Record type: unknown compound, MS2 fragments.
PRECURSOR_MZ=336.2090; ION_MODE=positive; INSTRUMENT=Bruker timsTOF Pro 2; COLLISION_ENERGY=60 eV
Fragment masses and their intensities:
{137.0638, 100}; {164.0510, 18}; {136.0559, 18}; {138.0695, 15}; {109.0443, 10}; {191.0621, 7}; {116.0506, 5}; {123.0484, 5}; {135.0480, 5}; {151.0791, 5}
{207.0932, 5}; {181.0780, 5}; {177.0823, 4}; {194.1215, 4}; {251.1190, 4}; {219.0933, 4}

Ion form [M+H]+; neutral M computed as 336.2090 - 1.0073 = 335.2017.
Formula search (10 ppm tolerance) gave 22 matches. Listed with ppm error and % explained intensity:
C18H26FN3O2 +2.4 ppm, 93%
C11H23F2N9O +7.0 ppm, 67%
C15H30FN3O2S -7.6 ppm, 63%
C13H29N5O3S +7.8 ppm, 86%
C23H26FN -9.6 ppm, 67%
Consensus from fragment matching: C18H26FN3O2 (+2.4 ppm error, RDBE 7).
Fragment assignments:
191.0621 C10H8FN2O+, loss of C8H19NO
164.0510 C9H7FNO+, loss of C9H20N2O
137.0638 C8H8FN+, loss of C10H19N2O2
136.0559 C8H7FN+, loss of C10H20N2O2
135.0480 C8H6FN+, loss of C10H21N2O2
123.0484 C7H6FN+, loss of C11H21N2O2
109.0443 C7H6F+, loss of C11H21N3O2; fluorobenzyl
Identified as COCC1(NC(=O)c2ccc(N3CCN(C)CC3)c(F)c2)CCC1 (molecular formula C18H26FN3O2).
